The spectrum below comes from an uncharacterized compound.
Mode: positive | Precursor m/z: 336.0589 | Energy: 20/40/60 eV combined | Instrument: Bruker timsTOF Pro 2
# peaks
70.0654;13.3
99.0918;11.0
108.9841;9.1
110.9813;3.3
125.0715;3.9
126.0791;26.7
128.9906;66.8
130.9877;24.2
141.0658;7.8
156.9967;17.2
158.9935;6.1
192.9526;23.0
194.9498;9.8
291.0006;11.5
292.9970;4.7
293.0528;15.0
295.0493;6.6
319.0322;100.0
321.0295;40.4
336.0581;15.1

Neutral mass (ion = [M+H]+): 336.0589 - 1.0073 = 335.0516 Da.
96 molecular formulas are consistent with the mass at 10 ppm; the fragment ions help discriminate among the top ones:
C10H9ClF3N7O +2.1 ppm, 74%
C9H9F3N7O2P +2.6 ppm, 69%
C12H15ClFN3O3S +2.9 ppm, 76%
C11H15FN3O4PS +3.4 ppm, 76%
NOTE: C12H15ClFN3O3S and C11H15FN3O4PS tie on coverage -> reporting C12H15ClFN3O3S (+2.9 ppm, RDBE 6)
Going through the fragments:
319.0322 C12H13ClFN2O3S+, loss of ammonia (H3N)
293.0528 C11H15ClFN2O2S+, loss of isocyanic acid (CHNO)
291.0006 C10H9ClFN2O3S+, loss of C2H7N
192.9526 C6H3ClFO2S+, loss of C6H13N3O
128.9906 C6H3ClF+, loss of C6H13N3O3S
126.0791 C6H10N2O+, loss of C6H6ClFNO2S
108.9841 C6H2Cl+, loss of C6H14FN3O3S
99.0918 C5H11N2+, loss of C7H5ClFNO3S
70.0654 C4H8N+, loss of C8H8ClFN2O3S
Cleaved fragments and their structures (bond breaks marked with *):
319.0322 *C(=O)N1CCCN(S(=O)(=O)c2cc(F)ccc2Cl)CC1
293.0528 *N1CCCN(S(=O)(=O)c2cc(F)ccc2Cl)CC1
192.9526 *S(=O)(=O)c1cc(F)ccc1Cl
128.9906 *c1cc(F)ccc1Cl
Assigned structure NC(=O)N1CCCN(S(=O)(=O)c2cc(F)ccc2Cl)CC1; molecular formula C12H15ClFN3O3S.
